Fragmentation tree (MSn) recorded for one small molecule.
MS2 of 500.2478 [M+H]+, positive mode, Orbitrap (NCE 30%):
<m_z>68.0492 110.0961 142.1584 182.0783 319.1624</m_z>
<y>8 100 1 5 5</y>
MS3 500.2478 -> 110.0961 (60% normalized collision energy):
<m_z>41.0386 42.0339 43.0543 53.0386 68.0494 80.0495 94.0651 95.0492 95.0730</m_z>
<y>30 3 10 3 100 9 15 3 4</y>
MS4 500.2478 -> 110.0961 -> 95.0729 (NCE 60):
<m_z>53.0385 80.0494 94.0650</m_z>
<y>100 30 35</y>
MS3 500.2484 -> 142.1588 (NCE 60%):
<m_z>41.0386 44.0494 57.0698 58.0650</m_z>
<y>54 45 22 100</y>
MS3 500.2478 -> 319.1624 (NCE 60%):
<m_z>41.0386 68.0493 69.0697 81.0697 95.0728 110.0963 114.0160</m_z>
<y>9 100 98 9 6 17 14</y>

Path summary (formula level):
C23H33F3N5O4+ -(C16H21F3N4O4)-> C7H12N+ -(CH3)-> C6H9N+
C23H33F3N5O4+ -(C8H11N3O2)-> C15H22F3N2O2+
FORMULA	C23H32F3N5O4
SMILES	C1(C)(C)C2CN(C(=O)C(NC(=O)C(F)(F)F)C(C)(C)C)C(C(=O)NC(C#N)CC3CCNC3=O)C21
NAME	Nirmatrelvir
